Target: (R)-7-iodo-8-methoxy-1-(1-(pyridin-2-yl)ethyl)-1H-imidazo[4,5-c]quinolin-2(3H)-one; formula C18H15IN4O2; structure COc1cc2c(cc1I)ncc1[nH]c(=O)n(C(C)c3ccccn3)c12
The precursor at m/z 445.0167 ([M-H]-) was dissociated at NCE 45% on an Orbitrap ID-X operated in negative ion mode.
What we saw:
intense (> 30 %) | 338.9508 [C11H6IN3O2-],126.9044 [I-],323.9275 [C10H3IN3O2-]
moderate (5–30 %) | 339.9571 [C11H7IN3O2-],324.9351 [C10H4IN3O2-]
